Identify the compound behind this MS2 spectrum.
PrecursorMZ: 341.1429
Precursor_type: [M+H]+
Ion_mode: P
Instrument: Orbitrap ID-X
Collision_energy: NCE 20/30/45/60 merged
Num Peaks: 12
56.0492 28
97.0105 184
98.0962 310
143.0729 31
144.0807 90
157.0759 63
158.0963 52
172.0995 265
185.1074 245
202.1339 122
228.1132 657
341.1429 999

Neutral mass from [M+H]+: 341.1429 - 1.0073 = 340.1356 Da.
Within 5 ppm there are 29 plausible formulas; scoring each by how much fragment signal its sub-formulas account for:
C18H20N4OS -0.5 ppm, 100%
C10H22ClFN8S -1.3 ppm, 93%
C15H18F2N4O3 +2.7 ppm, 91%
C15H21FN4O2S -3.8 ppm, 100%
C11H17FN10S +4.1 ppm, 68%
Parsimony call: C18H20N4OS (-0.5 ppm, RDBE 11) beats C15H21FN4O2S, which covers the fragments equally but needs more heteroatom kinds.
Fragment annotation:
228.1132 C13H14N3O+, loss of C5H7NS
202.1339 C12H16N3+, loss of C6H5NOS
185.1074 C12H13N2+, loss of C6H8N2OS
172.0995 C11H12N2+, loss of C7H9N2OS
157.0759 C10H9N2+, loss of C8H12N2OS
97.0105 C5H5S+, loss of C13H16N4O
Each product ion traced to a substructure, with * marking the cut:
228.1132 *C(=O)NCCc1ccc(-c2ccnn2C)cc1
202.1339 *NCCc1ccc(-c2ccnn2C)cc1
185.1074 *CCc1ccc(-c2ccnn2C)cc1
172.0995 *Cc1ccc(-c2ccnn2C)cc1
Pretty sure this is Cn1nccc1-c1ccc(CCNC(=O)NCc2cccs2)cc1 - formula checks out as C18H20N4OS.
